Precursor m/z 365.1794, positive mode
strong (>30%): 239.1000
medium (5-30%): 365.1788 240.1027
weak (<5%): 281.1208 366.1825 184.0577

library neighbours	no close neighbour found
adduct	[M+H]+
formula	C18H22F2N4O2
name	1-(2,5-difluorobenzoyl)-4-{[5-(2-methylpropyl)-1,2,4-oxadiazol-3-yl]methyl}piperazine
smiles	c1(F)ccc(F)c(C(=O)N2CCN(Cc3noc(CC(C)C)n3)CC2)c1
instrument	Bruker timsTOF Pro 2
collision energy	20 eV
ccs	193.2
